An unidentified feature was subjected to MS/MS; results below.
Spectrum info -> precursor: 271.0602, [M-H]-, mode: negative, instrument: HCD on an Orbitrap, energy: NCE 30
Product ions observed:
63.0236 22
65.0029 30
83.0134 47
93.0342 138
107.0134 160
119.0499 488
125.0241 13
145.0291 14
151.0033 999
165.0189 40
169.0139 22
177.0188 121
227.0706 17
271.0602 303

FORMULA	C15H12O5
NAME	naringenin
SMILES	O=C1CC(c2ccc(O)cc2)Oc2cc(O)cc(O)c21
